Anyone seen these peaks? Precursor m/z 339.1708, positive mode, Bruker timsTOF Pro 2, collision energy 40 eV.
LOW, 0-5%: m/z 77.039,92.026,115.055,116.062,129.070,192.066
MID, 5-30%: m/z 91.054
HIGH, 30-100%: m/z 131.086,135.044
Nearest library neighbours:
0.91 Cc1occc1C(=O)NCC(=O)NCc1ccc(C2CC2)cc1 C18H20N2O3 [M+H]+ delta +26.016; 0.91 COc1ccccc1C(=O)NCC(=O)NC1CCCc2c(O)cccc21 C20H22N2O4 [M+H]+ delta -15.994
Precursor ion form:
[M+H]+
Formula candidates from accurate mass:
C20H22N2O3 (+1.4 ppm), C17H23FN2O4 (-2.0 ppm), C12H26N4O5S (+3.3 ppm), C17H26N2O3S (-8.5 ppm), C15H20F2N6O (-9.3 ppm); 45 CHNOPSFCl formulas within 10 ppm
What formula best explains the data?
C20H22N2O3
Peak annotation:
135.044 C8H7O2+, 131.086 C10H11+, 116.062 C9H8+, 91.054 C7H7+, 77.039 C6H5+
Moieties:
amide; methoxy; benzene ring
Candidate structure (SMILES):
c1cccc(C(=O)NCC(=O)NC2c3ccccc3CC2C)c1OC
What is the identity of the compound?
2-[(2-methoxyphenyl)formamido]-N-(2-methyl-2,3-dihydro-1H-inden-1-yl)acetamide
